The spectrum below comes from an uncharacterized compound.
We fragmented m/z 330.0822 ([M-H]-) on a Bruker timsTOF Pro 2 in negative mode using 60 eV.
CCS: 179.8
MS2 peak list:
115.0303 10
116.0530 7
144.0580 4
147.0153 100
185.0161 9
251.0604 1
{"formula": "C18H13N5S", "smiles": "N#Cc1c(CSc2nnc(-c3ccccc3)[nH]2)cn2ccccc12"}
